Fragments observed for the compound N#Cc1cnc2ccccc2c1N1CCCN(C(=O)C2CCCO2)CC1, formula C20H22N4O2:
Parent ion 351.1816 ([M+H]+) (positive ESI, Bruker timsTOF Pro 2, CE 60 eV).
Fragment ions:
#mass,abundance
182.0723,1000
169.0764,830
181.0659,809
196.0872,521
170.0733,366
71.0499,361
112.0761,315
155.0609,256
84.0814,248
168.0686,192
210.1028,152
84.0448,142
CCS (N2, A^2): 178.7
